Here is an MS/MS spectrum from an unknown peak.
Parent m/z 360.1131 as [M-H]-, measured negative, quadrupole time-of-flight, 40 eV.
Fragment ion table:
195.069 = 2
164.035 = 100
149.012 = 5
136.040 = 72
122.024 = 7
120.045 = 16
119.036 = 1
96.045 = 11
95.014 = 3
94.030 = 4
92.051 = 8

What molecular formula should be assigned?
C18H20ClN3O3
What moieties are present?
amide, phenol, aniline nitrogen, benzene ring, pyridine, piperazine, aryl chloride
Proposed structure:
Cc1cc(O)cc(=O)n1CC(=O)N1CCN(c2cccc(Cl)c2)CC1
